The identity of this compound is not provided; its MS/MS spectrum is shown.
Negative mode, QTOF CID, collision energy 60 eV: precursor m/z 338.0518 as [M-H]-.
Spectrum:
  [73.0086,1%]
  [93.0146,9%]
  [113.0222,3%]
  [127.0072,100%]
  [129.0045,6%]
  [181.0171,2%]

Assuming [M-H]-, what neutral mass results? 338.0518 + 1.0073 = 339.0591 Da.
With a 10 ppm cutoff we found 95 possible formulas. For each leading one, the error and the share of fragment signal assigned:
C10H9F4N5O4 0.0 ppm, 100%
C15H12ClF2N3O2 +1.4 ppm, 100%
C13H8F3N5O3 +3.4 ppm, 100%
In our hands C15H12ClF2N3O2 and C10H9F4N5O4 covered the product ions equally; we went with C15H12ClF2N3O2 (+1.4 ppm, RDBE 10).
Interpreting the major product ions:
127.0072 C5H4ClN2-, loss of C10H7F2NO2
93.0146 C6H2F-, loss of C9H9ClFN3O2
Fragment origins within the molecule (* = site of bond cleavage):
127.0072 *Nc1ccc(Cl)cn1
These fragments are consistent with N-(5-chloropyridin-2-yl)-3-[(2,4-difluorophenyl)formamido]propanamide, C15H12ClF2N3O2 (O=C(CCNC(=O)c1ccc(F)cc1F)Nc1ccc(Cl)cn1).
